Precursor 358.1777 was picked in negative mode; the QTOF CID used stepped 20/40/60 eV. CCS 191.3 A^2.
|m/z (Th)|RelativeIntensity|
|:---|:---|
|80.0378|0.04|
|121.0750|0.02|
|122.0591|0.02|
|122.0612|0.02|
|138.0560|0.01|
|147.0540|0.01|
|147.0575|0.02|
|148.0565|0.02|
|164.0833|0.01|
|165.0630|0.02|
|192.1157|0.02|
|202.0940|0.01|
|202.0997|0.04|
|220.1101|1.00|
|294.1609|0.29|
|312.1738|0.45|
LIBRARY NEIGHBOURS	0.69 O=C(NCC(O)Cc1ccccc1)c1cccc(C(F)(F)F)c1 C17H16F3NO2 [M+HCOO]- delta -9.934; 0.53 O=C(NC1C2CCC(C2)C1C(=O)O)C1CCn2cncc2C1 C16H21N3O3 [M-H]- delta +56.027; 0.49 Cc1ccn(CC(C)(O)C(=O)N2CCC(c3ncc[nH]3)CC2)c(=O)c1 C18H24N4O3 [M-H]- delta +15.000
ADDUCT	[M+HCOO]-
NEUTRAL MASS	313.1790
CANDIDATE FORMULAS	C18H23N3O2 (+1.5 ppm), C8H21F2N9O2 (+2.8 ppm), C16H28NO3P (-3.8 ppm), C13H29FNO4P (-7.4 ppm); 25 CHNOPSFCl formulas within 10 ppm
FORMULA	C18H23N3O2
PRECURSOR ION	C19H24N3O4-
SMILES	N(C(=O)C1CCn2ccnc2C1)C(C)C(O)Cc1ccccc1
